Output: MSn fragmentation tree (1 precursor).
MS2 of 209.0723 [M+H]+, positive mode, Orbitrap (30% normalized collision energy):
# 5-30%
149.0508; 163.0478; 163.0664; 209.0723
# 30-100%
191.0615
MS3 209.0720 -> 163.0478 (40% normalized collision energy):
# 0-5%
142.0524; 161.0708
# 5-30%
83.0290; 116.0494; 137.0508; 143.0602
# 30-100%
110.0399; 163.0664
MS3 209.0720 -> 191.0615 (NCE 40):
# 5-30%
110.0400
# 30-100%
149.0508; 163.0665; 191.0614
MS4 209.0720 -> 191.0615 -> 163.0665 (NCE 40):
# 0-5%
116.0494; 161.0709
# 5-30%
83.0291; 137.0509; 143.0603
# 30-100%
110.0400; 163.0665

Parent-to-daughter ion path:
C10H10FN2O2+ -(H2O)-> C10H8FN2O+ -(CO)-> C9H8FN2+
FORMULA	C10H9FN2O2
SMILES	c1ccc2[nH]c(CCC(=O)O)nc2c1F
